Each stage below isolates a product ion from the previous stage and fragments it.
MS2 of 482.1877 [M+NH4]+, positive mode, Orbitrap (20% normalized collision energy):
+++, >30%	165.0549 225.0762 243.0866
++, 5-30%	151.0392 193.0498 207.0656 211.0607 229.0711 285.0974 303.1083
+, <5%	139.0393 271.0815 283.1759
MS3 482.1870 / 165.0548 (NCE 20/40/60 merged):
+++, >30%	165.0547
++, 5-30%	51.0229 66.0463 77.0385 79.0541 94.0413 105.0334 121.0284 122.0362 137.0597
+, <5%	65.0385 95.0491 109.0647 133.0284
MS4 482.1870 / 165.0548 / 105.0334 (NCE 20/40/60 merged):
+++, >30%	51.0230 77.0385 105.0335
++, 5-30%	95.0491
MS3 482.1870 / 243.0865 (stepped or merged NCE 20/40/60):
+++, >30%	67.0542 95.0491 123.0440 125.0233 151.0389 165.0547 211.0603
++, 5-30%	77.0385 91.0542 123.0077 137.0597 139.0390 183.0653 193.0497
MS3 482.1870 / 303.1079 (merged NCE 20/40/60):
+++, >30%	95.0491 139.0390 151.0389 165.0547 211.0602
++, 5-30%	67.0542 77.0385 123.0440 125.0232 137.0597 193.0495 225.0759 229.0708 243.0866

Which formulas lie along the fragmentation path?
C19H32NO13+, minus C10H23NO10 gives C9H9O3+, minus C2H4O2 gives C7H5O+
C19H32NO13+, minus C8H17NO7 gives C11H15O6+
C19H32NO13+, minus C6H13NO5 gives C13H19O8+
1. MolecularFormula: C19H28O13
2. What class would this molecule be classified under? Lipids and lipid-like molecules > Prenol lipids > Terpene glycosides
3. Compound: Diderroside
4. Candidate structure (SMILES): COC(=O)C1=COC(OC2OC(CO)C(O)C(O)C2O)C(C(C)OC(C)=O)C1CC(=O)O
5. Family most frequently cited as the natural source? Rubiaceae
